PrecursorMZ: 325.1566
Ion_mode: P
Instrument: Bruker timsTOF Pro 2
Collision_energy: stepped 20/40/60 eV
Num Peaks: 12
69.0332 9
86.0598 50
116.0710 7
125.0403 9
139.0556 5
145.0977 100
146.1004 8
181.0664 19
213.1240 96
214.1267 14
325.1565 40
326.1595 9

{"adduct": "[M+H]+", "neutral_mass": "324.1485", "formula": "C16H21FN2O4", "smiles": "CNC(=O)C1CN(C(=O)CCCOc2ccccc2F)CCO1"}
